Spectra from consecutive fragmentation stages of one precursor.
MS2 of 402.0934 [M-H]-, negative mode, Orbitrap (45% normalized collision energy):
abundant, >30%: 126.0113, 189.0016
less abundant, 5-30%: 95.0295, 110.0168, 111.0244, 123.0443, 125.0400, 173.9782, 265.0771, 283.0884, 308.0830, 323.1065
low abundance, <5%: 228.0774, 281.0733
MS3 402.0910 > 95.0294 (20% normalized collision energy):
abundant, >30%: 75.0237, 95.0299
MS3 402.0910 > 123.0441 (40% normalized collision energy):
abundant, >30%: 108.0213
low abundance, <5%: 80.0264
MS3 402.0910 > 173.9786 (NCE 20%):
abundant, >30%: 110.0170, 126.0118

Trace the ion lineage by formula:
C19H17FN3O4S- -(C13H13N3O4S)-> C6H4F-
So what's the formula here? C19H18FN3O4S. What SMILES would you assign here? COc1ccc(-c2ccc(C)c(NS(=O)(=O)c3ccc(OC)c(F)c3)c2)nn1.
